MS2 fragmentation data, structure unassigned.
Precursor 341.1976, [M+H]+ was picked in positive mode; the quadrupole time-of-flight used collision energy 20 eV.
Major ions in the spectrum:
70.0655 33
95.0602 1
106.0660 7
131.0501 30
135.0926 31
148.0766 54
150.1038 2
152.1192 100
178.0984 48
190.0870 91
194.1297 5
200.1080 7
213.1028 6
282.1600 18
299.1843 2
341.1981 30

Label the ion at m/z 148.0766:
C9H10NO+
Assigned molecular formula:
C19H24N4O2
Suggested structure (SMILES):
CC(=O)NC(CC(=O)N1CCCC1c1cnn(C)c1)c1ccccc1
